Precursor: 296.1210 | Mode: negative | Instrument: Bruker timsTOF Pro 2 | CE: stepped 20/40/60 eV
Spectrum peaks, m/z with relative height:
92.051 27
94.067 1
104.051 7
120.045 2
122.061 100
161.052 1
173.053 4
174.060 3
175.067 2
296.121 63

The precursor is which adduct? [M-H]-. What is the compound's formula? C17H16FN3O. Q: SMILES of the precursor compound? OCc1cccc(NCc2c[nH]nc2-c2ccc(F)cc2)c1.
